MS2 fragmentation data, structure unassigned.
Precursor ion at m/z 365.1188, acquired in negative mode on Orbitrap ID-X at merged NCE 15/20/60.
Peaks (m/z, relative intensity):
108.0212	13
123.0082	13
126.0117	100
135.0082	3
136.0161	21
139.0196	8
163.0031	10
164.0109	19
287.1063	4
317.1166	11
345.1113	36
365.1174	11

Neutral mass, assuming [M-H]-: 365.1188 + 1.0073 = 366.1261 Da.
Considering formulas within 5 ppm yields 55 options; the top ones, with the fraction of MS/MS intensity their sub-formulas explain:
C12H17F3N6O4 -0.7 ppm, 100%
C22H19FO4 -1.8 ppm, 100%
C13H21F2N4O4P -2.1 ppm, 100%
Coverage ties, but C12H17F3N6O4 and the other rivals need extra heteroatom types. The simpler C22H19FO4 is right (-1.8 ppm; RDBE 13).
Top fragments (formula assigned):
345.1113 C22H17O4-, loss of hydrogen fluoride (FH)
317.1166 C21H17O3-, loss of CHFO
164.0109 C8H4O4-, loss of C14H14F
163.0031 C8H3O4-, loss of C14H15F
136.0161 C7H4O3-, loss of C15H14FO
126.0117 C6H3FO2-, loss of C16H15O2
108.0212 C6H4O2-, loss of C16H14FO2
Candidate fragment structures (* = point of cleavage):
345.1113 *c1cc(OCc2cccc(-c3ccccc3C)c2)ccc1OCC(=O)O
164.0109 *Oc1ccc(OCC(=O)O)c(*)c1
163.0031 *Oc1ccc(OCC(=O)O)c(*)c1
126.0117 *Oc1ccc(O*)c(F)c1
Verdict: Cc1ccccc1-c1cccc(COc2ccc(OCC(=O)O)c(F)c2)c1 (formula C22H19FO4).
